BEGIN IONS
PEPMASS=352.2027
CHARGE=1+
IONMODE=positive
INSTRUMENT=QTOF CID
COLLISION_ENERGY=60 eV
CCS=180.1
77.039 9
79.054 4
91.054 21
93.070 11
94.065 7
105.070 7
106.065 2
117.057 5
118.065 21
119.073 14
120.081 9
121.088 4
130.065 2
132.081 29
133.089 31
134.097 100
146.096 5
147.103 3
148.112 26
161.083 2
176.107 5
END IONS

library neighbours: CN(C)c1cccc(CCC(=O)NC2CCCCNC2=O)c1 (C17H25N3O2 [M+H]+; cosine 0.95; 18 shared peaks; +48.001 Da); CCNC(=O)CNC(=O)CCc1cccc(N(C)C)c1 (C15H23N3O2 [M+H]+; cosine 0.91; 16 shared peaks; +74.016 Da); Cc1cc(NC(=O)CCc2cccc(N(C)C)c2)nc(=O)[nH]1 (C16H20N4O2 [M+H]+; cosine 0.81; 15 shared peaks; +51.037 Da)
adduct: [M+H]+
neutral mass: 351.1947
candidate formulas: C18H26FN3O3 (-1.1 ppm), C21H25N3O2 (+2.1 ppm), C16H26ClN7 (+4.6 ppm), C14H30N3O5P (+8.9 ppm), C11H29N9S2 (-9.4 ppm); 32 CHNOPSFCl formulas within 10 ppm
formula: C21H25N3O2
precursor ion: C21H26N3O2+
fragments: 134.097 C9H12N+, 133.089 C9H11N+, 132.081 C9H10N+
smiles: CN(C)c1cccc(CCC(=O)N2CC(C(N)=O)Cc3ccccc32)c1
name: 1-{3-[3-(dimethylamino)phenyl]propanoyl}-1,2,3,4-tetrahydroquinoline-3-carboxamide
